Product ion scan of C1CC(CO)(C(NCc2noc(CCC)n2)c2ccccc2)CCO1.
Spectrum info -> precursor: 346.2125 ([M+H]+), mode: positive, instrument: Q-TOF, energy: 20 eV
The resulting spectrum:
TALL	346.2128 / 187.1122 / 175.1120 / 157.1016 / 143.0858 / 142.0978 / 129.0701
MEDIUM	205.1228 / 169.1014 / 141.0704 / 131.0857 / 117.0700 / 109.0647 / 91.0543 / 83.0493
SHORT	234.1484 / 159.1162 / 145.1006 / 119.0858
CCS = 186.8
